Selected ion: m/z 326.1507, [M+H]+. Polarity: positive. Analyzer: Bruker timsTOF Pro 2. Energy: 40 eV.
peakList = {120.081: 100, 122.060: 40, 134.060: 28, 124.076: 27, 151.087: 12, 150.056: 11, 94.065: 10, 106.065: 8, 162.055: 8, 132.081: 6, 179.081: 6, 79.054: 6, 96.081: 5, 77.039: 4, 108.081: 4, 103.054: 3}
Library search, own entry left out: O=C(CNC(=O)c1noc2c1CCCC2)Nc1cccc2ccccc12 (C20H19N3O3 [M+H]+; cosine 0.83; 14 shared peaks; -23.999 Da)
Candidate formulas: C11H19N9OS (+0.3 ppm), C18H19N3O3 (+2.4 ppm), C16H21F2N3S (+3.1 ppm), C13H28ClN3S2 (+6.5 ppm); 39 CHNOPSFCl formulas within 10 ppm
Chemical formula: C18H19N3O3
Degree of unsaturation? 11
Which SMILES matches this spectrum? O=C(NCC(=O)N1CCc2ccccc21)c1noc2c1CCCC2
